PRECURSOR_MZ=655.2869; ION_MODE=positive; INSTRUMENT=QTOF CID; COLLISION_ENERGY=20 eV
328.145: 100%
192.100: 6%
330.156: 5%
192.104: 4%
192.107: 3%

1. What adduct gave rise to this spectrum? [2M+H]+
2. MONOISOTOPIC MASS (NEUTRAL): 327.1383
3. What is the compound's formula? C18H18FN3O2
4. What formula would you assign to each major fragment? 328.145 C18H19FN3O2+; 192.100 C11H14NO2+
5. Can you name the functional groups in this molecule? amide; aniline nitrogen; nitrile; benzene ring; aryl fluoride
6. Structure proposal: CN(C)C(=O)COc1cccc(CNc2cccc(F)c2C#N)c1
